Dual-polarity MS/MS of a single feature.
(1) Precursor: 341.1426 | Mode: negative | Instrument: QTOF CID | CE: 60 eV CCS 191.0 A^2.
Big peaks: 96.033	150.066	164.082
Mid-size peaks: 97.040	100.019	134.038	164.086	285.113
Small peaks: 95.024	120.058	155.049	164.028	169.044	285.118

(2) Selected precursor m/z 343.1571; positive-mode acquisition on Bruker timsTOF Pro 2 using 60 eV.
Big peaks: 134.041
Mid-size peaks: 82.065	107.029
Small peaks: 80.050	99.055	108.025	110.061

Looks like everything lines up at 342.1499 from 341.1426 as [M-H]-; 342.1498 from 343.1571 as [M+H]+ neutral.
{"formula": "C18H19FN4O2", "fragments": "from the [M-H]- precursor, 164.082 C8H10N3O-; 150.066 C7H8N3O-; 100.019 C7H2N-; 97.040 C4H5N2O-; 96.033 C4H4N2O-", "smiles": "Cc1cc(NC(=O)C2CCN(Cc3ccc(C#N)cc3F)CC2)no1", "name": "1-[(4-cyano-2-fluorophenyl)methyl]-N-(5-methyl-1,2-oxazol-3-yl)piperidine-4-carboxamide"}
